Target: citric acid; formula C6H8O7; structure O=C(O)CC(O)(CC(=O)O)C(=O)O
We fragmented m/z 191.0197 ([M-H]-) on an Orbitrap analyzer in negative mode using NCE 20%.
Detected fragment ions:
strong (>30%): 87.0082 111.0083
medium (5-30%): 85.0289 129.0188 191.0191
weak (<5%): 57.0340 173.0086
